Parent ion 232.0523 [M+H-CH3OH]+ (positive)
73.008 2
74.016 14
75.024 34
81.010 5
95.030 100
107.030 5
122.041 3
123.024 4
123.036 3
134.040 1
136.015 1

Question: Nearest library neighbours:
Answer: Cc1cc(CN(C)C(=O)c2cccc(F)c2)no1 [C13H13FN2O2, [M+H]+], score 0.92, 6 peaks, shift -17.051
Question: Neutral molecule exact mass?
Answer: 263.0706
Question: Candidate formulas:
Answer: C12H10FN3O3 (+2.4 ppm), C9H15Cl2N5 (+3.0 ppm), C7H11ClFN7O (+5.6 ppm), C12H13N3O2S (-6.1 ppm), C10H10ClN7 (+9.9 ppm); 31 CHNOPSFCl formulas within 10 ppm
Question: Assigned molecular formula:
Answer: C12H10FN3O3
Question: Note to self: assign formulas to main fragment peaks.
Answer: 123.024 C7H4FO+; 107.030 C7H4F+; 95.030 C6H4F+
Question: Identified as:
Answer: methyl 4-(3-fluorobenzamido)-1H-pyrazole-3-carboxylate
Question: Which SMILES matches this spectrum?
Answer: COC(=O)c1n[nH]cc1NC(=O)c1cccc(F)c1
Question: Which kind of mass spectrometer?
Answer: Bruker timsTOF Pro 2
Question: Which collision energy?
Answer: 60 eV
Question: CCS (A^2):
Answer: 149.2
